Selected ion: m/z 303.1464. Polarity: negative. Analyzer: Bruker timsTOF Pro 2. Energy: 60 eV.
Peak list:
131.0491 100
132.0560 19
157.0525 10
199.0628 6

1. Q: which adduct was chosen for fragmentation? [M-H]-
2. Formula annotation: C15H20N4O3
3. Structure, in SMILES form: O=C(NC(CC(C)C)C(=O)OC)c1cnc2n[nH]c(C)c2c1
